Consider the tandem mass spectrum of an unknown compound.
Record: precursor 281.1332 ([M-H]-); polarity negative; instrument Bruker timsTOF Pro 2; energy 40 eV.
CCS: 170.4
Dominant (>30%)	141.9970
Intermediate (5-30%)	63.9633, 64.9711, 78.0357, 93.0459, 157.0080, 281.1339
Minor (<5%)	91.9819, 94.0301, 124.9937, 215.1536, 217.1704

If [M-H]- is correct, the neutral compound is 281.1332 + 1.0073 = 282.1405 Da.
For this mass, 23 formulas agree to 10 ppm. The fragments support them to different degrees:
C14H22N2O2S +1.0 ppm, 99%
C11H23FN2O3S -3.1 ppm, 25%
C9H23ClN6S +4.0 ppm, 66%
C11H20F2N2O4 +4.8 ppm, 83%
Under C14H22N2O2S, m/z 64.9711 reads as HO2S-; under C11H20F2N2O4 it has no valid formula.
Note: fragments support C14H22N2O2S best. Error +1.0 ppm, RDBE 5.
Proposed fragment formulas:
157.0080 C5H5N2O2S-, loss of C9H16
141.9970 C5H4NO2S-, loss of C9H17N
124.9937 C5H3NOS-, loss of C9H18NO
78.0357 C5H4N-, loss of C9H17NO2S
64.9711 HO2S-, loss of C14H20N2
63.9633 O2S-, loss of C14H21N2
Product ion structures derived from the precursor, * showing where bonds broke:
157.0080 *NS(=O)(=O)c1cccnc1
141.9970 *S(=O)(=O)c1cccnc1
78.0357 *c1cccnc1
Taken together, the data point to N-(cyclooctylmethyl)pyridine-3-sulfonamide (C14H22N2O2S; C1CCCCCC(CNS(=O)(=O)c2cccnc2)C1).
